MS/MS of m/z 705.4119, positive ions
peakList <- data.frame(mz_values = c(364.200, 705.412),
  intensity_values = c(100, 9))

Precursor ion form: [2M+Na]+. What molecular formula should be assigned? C20H27N3O2. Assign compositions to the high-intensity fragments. 364.200 C20H27N3NaO2+. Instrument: Bruker timsTOF Pro 2. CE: 20 eV. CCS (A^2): 261.8.
